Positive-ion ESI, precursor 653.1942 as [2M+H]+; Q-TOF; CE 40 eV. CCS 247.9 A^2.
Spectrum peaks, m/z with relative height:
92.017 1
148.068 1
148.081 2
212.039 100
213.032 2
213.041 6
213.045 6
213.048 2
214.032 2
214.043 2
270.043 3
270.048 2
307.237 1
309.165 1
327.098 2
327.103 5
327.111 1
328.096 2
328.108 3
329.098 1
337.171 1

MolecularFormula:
C14H18N2O5S
Write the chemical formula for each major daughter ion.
212.039 C9H10NO3S+
functional_groups:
ester; amide; sulfonamide; benzene ring
Structure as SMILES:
C=CCNC(=O)COC(=O)c1ccc(S(=O)(=O)N(C)C)cc1
What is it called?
[(prop-2-en-1-yl)carbamoyl]methyl 4-(dimethylsulfamoyl)benzoate
